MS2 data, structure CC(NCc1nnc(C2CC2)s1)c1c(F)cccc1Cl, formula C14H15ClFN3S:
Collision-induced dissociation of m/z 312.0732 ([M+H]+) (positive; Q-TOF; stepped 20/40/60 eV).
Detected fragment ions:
	75.0235 / 38
	101.0392 / 252
	102.0468 / 118
	121.0455 / 152
	127.0330 / 453
	129.0449 / 28
	137.0157 / 150
	139.0330 / 107
	156.0596 / 311
	157.0221 / 1000
	186.0486 / 298
	312.0733 / 34
Ion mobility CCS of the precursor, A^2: 170.4
